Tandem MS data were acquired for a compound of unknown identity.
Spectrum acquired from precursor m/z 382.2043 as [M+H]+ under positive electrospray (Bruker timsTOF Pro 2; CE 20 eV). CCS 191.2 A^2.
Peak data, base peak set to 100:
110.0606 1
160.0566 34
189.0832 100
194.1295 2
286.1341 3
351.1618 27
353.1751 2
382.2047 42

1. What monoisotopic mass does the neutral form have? 381.1965
2. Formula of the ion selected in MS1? C21H25FN5O+
3. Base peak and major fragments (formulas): 351.1618 C20H20FN4O+; 189.0832 C11H10FN2+; 160.0566 C10H7FN+
4. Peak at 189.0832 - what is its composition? C11H10FN2+
5. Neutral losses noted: CH5N (methylamine) to 351.1618
6. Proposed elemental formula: C21H24FN5O
7. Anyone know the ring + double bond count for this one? 12
8. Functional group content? lactam, secondary amine, benzene ring, pyridine, pyrazole, aryl fluoride
9. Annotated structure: Cc1c(C2C(CNCc3ccc(F)c4cccnc34)CC(=O)N2C)cnn1C
